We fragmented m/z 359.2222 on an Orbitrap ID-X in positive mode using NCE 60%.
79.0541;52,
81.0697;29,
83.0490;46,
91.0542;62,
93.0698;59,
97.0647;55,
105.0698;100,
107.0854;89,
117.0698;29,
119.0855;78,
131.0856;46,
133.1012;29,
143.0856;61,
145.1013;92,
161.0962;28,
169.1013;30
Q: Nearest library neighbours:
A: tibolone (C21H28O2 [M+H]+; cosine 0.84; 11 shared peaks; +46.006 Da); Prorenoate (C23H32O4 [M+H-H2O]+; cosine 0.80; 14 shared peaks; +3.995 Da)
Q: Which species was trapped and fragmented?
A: [M+H]+
Q: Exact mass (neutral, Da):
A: 358.2144
Q: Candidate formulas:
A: C15H30N6O2S (-0.5 ppm), C13H32FN4O4P (+1.1 ppm), C22H30O4 (+1.4 ppm), C12H28F2N6O4 (+2.6 ppm), C10H25F3N10O (-4.4 ppm); 18 CHNOPSFCl formulas within 5 ppm
Q: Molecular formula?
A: C22H30O4
Q: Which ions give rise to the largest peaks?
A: 145.1013 C11H13+, 107.0854 C8H11+, 105.0698 C8H9+
Q: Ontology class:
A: Steroids and steroid derivatives / Androstane steroids
Q: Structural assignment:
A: CC12CCC(=O)C=C1C=CC1C2CCC2(C)C1CCC2(O)CCC(=O)O
Q: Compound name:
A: Canrenoic acid
